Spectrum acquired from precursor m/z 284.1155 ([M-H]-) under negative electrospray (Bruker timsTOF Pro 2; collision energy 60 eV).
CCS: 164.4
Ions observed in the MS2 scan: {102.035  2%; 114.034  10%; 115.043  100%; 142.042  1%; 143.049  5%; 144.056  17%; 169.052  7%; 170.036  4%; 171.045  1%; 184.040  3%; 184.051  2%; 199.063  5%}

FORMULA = C14H15N5O2
SMILES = O=C(c1cn[nH]c1-c1ccncc1)N1CCCNC(=O)C1
